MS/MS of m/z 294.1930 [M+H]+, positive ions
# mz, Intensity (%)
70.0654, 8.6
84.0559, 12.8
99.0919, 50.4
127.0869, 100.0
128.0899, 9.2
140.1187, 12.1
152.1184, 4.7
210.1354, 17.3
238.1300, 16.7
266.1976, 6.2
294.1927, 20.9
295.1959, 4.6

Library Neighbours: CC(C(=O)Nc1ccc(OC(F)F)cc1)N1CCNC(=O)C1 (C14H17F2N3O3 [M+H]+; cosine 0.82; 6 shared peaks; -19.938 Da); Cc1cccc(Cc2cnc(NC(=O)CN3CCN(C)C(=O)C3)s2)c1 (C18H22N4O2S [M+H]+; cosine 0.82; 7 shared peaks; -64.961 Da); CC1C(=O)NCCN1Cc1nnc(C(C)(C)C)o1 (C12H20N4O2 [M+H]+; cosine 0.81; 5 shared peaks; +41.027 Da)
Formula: C14H23N5O2
Fragments: 238.1300 C10H16N5O2+, 210.1354 C9H16N5O+, 127.0869 C6H11N2O+, 99.0919 C5H11N2+, 84.0559 C3H6N3+
Smiles: CCC(C)n1nccc1NC(=O)C(C)N1CCNC(=O)C1
Instrument: Bruker timsTOF Pro 2
Collision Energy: 20/40/60 eV combined
Ccs: 165.7
